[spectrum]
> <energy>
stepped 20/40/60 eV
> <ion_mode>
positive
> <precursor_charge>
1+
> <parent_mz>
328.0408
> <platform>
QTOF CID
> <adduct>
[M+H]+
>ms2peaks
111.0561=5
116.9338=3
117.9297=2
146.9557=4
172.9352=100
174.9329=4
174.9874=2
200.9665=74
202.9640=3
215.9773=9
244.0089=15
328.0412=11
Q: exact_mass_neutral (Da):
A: 327.0331
Q: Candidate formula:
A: C11H14BrN5O2
Q: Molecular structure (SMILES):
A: CCn1ncc(Br)c1C(=O)NC(C)c1noc(C)n1
